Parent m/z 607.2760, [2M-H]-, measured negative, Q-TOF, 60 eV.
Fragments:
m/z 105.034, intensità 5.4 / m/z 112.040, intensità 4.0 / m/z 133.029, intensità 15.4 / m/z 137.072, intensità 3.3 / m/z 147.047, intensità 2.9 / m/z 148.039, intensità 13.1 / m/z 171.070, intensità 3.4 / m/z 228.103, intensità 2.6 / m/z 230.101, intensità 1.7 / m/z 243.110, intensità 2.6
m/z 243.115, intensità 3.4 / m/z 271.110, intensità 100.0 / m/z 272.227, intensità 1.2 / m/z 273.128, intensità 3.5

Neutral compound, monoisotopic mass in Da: 304.1423
Formula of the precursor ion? C32H39N4O8-
What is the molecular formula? C16H20N2O4
Rings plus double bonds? 8
Can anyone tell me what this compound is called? 9-[2-(4-hydroxyphenyl)-2-methoxyacetyl]-3,9-diazabicyclo[4.2.1]nonan-4-one
Please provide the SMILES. COC(C(=O)N1C2CCC1CC(=O)NC2)c1ccc(O)cc1
